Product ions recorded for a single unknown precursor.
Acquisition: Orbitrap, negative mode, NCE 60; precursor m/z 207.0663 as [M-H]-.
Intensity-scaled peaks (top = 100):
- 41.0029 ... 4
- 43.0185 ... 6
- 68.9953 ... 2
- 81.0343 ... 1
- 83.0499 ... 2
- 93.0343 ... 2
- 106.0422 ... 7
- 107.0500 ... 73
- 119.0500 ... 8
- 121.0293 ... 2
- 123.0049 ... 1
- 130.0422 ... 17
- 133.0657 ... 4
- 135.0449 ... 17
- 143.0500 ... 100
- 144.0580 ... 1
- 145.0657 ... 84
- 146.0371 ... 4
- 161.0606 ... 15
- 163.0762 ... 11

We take [M-H]-, so the intact neutral weighs 207.0663 + 1.0073 = 208.0736 Da.
Within 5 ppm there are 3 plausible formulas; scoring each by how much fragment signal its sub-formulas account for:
C11H12O4 +0.1 ppm, 99%
C9H14F2OS +1.1 ppm, 26%
C6H13ClN4O2 +4.2 ppm, 4%
The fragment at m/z 143.0500 argues against C9H14F2OS, since only C11H12O4 gives a fit, namely C10H7O-.
The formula C11H12O4 best accounts for the observed fragments, at +0.1 ppm and RDBE 6.
Here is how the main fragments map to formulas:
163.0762 C10H11O2-, loss of carbon dioxide (CO2)
161.0606 C10H9O2-, loss of formic acid (or H2O + CO) (CH2O2)
145.0657 C10H9O-, loss of CH2O3
143.0500 C10H7O-, loss of CH4O3
135.0449 C8H7O2-, loss of C3H4O2
130.0422 C9H6O-, loss of C2H5O3
119.0500 C8H7O-, loss of C3H4O3
107.0500 C7H7O-, loss of C4H4O3
106.0422 C7H6O-, loss of C4H5O3
Best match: O=C(O)c1ccc2c(c1O)CCCC2O [C11H12O4]
